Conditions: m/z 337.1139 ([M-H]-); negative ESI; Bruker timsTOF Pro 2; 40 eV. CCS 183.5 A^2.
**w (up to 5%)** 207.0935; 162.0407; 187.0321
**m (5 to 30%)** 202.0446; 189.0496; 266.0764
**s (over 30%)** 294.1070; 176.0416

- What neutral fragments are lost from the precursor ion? CHNO (isocyanic acid) to 294.1070
- State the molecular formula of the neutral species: C18H18N4OS
- Can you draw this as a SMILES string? NC(=O)C(Nc1ncnc2sc3c(c12)CCCC3)c1ccccc1
